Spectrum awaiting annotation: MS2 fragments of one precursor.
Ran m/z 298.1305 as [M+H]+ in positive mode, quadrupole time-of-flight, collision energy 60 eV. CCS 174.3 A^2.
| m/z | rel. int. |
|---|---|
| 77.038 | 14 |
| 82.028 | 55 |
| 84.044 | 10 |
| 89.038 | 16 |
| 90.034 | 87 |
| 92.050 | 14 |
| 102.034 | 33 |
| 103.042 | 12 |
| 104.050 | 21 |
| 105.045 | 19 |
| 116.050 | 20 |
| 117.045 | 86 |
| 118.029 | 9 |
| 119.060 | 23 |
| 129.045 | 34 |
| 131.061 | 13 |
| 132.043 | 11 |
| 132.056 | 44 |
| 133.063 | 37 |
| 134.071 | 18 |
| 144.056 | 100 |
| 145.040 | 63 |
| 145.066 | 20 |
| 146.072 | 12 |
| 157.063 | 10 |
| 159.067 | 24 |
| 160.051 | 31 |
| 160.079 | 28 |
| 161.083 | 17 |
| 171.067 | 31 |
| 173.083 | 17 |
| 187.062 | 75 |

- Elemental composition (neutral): C15H15N5O2
- SMILES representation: CCn1cnnc1-c1cccc(NC(=O)c2cc(C)no2)c1
- Compound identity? N-[3-(4-ethyl-4H-1,2,4-triazol-3-yl)phenyl]-3-methyl-1,2-oxazole-5-carboxamide
